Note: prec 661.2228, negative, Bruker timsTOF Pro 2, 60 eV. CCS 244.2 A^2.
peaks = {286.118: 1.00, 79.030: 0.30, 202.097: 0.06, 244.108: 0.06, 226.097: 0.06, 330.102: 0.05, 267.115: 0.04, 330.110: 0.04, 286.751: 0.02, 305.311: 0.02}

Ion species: [2M-H]-. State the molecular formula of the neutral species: C14H16F3N3O3. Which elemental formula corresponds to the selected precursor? C28H31F6N6O6-. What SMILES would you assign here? O=C(O)c1cnc(C(=O)NC(C2CCCCC2)C(F)(F)F)cn1.
